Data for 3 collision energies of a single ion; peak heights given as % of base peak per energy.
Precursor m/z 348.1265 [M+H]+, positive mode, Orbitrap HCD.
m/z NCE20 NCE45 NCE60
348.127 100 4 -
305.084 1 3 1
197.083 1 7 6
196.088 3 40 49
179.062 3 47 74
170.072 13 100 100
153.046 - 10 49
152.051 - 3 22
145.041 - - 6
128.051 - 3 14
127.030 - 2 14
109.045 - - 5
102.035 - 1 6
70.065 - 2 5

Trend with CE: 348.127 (C16H16F2N5O2+) dominant early, 170.072 (C7H9FN3O+) dominant late.
1. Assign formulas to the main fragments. 196.088 C9H11FN3O+, 179.062 C9H8FN2O+, 170.072 C7H9FN3O+, 153.046 C7H6FN2O+, 127.030 C5H4FN2O+
2. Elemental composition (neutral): C16H15F2N5O2
3. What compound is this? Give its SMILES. Cc1nc(N2CCN(c3nc4ccc(F)cc4o3)CC2)[nH]c(=O)c1F
